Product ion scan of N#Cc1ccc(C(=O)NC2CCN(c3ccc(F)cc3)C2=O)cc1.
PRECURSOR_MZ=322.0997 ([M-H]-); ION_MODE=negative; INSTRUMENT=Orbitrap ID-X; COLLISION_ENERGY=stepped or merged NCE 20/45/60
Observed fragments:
dominant [above 30% of base peak] at m/z 102.035 [C7H4N-] / 322.100 [C18H13FN3O2-].
intermediate [5-30%] at m/z 171.056 [C10H7N2O-] / 163.067 [C9H8FN2-] / 219.057 / 41.998 [CNO-] / 110.041 [C6H5FN-] / 199.050 [C11H7N2O2-].
minor [below 5%] at m/z 146.025 / 40.019 [C2H2N-] / 82.029 [C4H4NO-].
